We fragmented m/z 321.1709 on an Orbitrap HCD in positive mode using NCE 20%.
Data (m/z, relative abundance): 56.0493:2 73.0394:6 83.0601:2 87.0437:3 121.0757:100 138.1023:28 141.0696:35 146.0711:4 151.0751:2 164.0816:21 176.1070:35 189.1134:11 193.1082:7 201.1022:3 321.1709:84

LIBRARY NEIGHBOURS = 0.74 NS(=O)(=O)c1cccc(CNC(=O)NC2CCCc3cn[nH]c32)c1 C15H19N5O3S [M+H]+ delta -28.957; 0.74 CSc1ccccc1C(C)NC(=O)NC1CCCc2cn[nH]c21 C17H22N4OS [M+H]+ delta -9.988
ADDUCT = [M+H]+
FORMULA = C19H20N4O
FRAGMENTS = 193.1082 C9H13N4O+, 164.0816 C8H10N3O+, 141.0696 C11H9+, 138.1023 C7H12N3+, 121.0757 C7H9N2+
GROUPS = urea; benzene ring; pyrazole
SMILES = O=C(NCc1cccc2ccccc12)NC1CCn2nccc2C1
